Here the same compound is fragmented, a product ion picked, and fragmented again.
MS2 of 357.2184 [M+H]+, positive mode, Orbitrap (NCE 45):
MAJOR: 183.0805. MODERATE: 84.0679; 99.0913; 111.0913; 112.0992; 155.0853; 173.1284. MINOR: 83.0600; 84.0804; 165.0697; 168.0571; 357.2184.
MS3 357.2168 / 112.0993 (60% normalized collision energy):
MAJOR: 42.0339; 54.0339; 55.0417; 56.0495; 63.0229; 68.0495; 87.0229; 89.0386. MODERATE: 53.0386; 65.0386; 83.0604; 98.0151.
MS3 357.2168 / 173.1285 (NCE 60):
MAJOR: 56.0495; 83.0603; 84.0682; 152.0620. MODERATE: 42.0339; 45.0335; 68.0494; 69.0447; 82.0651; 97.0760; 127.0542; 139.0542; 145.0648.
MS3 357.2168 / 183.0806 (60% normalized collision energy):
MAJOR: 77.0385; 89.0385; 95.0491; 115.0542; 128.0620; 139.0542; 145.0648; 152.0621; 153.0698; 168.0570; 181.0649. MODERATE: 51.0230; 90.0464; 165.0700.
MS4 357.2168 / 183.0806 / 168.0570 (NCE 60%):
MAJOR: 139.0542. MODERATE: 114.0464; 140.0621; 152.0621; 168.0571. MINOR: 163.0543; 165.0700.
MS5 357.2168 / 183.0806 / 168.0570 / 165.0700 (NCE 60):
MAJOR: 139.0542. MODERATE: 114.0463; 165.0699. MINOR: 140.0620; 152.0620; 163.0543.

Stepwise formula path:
C21H29N2O3+, minus C15H17O3 gives C6H12N2+
C21H29N2O3+, minus C13H12O gives C8H17N2O2+
C21H29N2O3+, minus C8H18N2O2 gives C13H11O+, minus CH3 gives C12H8O+
formula: C21H28N2O3
class: Diphenylethers
smiles: OCCOCCN1CCN(Cc2cccc(Oc3ccccc3)c2)CC1
